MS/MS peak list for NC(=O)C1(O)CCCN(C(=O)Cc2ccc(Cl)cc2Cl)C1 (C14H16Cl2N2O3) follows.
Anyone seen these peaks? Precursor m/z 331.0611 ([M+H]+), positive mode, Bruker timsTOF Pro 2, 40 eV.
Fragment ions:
strong (>30%): 100.077 [C5H10NO+] 158.977 [C7H5Cl2+]
medium (5-30%): 110.061 [C6H8NO+] 145.098 [C6H13N2O2+]
weak (<5%): 82.066 [C5H8N+] 84.082 [C5H10N+] 116.071 [C5H10NO2+] 127.087 [C6H11N2O+]
